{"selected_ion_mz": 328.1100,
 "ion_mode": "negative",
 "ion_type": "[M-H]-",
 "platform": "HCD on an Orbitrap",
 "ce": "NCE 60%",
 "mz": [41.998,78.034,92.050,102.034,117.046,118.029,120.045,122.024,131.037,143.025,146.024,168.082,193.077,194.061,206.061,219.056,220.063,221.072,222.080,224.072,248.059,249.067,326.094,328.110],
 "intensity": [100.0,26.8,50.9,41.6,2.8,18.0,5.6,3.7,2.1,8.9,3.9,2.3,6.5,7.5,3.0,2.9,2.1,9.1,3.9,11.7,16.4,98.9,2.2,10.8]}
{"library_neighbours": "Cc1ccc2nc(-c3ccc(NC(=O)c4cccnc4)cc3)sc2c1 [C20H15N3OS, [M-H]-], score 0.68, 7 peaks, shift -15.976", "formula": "C20H15N3O2", "smiles": "O=C(Nc1ccc(N2Cc3ccccc3C2=O)cc1)c1cccnc1"}
